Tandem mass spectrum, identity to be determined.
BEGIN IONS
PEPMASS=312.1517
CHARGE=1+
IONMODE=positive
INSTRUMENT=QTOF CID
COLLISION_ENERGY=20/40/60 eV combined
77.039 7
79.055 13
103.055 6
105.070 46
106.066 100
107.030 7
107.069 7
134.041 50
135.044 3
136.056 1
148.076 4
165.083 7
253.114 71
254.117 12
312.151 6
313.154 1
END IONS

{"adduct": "[M+H]+", "formula": "C18H18FN3O", "groups": "amide, tertiary amine, nitrile, benzene ring, aryl fluoride", "smiles": "CN(Cc1ccc(F)c(C#N)c1)C(CC(N)=O)c1ccccc1"}
